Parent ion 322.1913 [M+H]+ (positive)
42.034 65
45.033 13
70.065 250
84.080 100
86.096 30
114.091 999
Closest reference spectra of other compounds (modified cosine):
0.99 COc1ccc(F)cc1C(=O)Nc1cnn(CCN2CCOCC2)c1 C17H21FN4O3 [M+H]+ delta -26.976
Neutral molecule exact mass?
321.1841
Formula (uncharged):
C20H23N3O
Candidate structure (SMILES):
c1ccc(Cc2nc3ccccc3n2CCN2CCOCC2)cc1
What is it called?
4-[2-(2-benzylbenzimidazol-1-yl)ethyl]morpholine
Instrument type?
Orbitrap ID-X
Which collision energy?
NCE 60%
